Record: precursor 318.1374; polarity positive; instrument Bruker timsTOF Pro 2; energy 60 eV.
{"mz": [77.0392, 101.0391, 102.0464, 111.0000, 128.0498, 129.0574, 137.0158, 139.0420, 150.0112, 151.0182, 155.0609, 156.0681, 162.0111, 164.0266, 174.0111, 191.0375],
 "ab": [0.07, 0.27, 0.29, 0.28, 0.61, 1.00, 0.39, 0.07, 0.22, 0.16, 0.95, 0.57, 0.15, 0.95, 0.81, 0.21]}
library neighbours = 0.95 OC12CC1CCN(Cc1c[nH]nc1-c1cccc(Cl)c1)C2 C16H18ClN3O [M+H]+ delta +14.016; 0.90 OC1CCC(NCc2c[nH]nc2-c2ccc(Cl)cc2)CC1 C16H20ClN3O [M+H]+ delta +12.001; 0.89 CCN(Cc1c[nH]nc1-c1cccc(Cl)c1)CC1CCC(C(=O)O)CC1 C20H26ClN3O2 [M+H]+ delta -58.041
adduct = [M+H]+
formula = C17H20ClN3O
fragments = 174.0111 C10H5ClN+, 155.0609 C10H7N2+, 128.0498 C9H6N+
smiles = Clc1cccc(-c2n[nH]cc2CN2CC(C3CCOC3)C2)c1
name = 3-(3-chlorophenyl)-4-{[3-(oxolan-3-yl)azetidin-1-yl]methyl}-1H-pyrazole
